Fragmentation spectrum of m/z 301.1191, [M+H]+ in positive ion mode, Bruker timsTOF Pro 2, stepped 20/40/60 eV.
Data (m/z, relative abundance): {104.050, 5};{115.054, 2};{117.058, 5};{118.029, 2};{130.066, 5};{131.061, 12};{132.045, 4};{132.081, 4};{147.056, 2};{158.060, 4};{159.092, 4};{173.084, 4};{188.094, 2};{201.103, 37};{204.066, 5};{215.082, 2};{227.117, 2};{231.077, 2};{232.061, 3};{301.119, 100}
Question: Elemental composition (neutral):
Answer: C16H16N2O4
Question: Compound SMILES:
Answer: Cc1nc(-c2cccc(N3CC(C(=O)O)CC3=O)c2)oc1C
Question: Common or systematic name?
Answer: 1-[3-(4,5-dimethyl-1,3-oxazol-2-yl)phenyl]-5-oxopyrrolidine-3-carboxylic acid
